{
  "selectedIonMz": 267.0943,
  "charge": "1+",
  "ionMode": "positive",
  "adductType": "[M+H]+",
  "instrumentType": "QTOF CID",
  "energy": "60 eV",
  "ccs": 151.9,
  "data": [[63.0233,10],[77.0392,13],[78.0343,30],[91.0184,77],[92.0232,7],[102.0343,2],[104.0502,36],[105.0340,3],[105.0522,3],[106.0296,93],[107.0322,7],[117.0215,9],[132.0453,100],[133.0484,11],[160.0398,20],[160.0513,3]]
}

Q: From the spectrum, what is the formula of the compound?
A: C13H12F2N2O2
Q: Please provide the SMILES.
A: Cc1nc2c(C(=O)N3CC(F)C(F)C3)cccc2o1
